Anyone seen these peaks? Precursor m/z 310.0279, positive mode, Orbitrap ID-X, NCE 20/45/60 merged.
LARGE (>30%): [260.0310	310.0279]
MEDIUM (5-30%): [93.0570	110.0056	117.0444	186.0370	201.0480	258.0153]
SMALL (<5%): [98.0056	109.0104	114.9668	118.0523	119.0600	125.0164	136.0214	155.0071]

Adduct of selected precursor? [M+H]+. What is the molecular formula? C13H9F2N3S2. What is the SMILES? FC(F)Sc1nnc(-c2cccs2)n1-c1ccccc1. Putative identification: 3-[(difluoromethyl)thio]-4-phenyl-5-(2-thienyl)-4H-1,2,4-triazole.
